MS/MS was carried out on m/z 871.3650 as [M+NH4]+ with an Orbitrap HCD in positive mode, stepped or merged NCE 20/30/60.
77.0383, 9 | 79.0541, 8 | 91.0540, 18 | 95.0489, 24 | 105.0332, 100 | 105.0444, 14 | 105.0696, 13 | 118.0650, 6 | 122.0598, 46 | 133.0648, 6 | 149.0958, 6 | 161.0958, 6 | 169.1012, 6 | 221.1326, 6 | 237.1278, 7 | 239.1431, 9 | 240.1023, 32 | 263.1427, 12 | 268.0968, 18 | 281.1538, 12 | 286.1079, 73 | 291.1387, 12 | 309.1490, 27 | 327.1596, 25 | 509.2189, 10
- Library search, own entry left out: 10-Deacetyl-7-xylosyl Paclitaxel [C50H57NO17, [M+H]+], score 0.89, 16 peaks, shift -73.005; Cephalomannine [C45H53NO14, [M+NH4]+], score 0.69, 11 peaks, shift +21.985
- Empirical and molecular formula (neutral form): C47H51NO14
- Is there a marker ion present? 105.0332 = benzoyl, 91.0540 = benzyl/tropylium, 77.0383 = phenyl
- functional_groups: ester; amide; ketone; alcohol; benzene ring
- Tentative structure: CC(=O)OC1C(=O)C2(C)C(O)CC3OCC3(OC(C)=O)C2C(OC(=O)c2ccccc2)C2(O)CC(OC(=O)C(O)C(NC(=O)c3ccccc3)c3ccccc3)C(C)=C1C2(C)C
- Family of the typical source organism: Taxaceae
